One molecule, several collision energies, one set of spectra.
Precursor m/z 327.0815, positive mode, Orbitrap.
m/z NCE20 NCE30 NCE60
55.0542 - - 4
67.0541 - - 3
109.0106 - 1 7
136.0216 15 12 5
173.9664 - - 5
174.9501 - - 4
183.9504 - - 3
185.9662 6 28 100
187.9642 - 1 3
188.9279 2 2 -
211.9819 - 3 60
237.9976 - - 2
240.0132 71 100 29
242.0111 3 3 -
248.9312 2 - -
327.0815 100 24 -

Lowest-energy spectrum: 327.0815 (C13H20BrN4O+) on top. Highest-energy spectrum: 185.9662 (C5H5BrN3+) on top.
1. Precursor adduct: [M+H]+
2. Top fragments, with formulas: 240.0132 C9H11BrN3+, 211.9819 C7H7BrN3+, 185.9662 C5H5BrN3+
3. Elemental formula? C13H19BrN4O
4. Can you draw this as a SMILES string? OC1CCN(C2CCN(c3ncc(Br)cn3)CC2)C1
